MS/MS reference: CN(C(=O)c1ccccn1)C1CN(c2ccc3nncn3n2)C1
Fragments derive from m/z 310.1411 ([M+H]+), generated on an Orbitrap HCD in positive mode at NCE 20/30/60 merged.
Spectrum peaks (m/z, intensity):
m/e:
96.0441 119.0603 121.0507 147.0552 148.0617 149.0697 161.0709 174.0779 175.0868 215.0931 231.0993 310.1416
int:
33.1 11.6 80.8 16.1 29.0 40.6 63.4 36.0 33.5 33.0 11.8 100.0
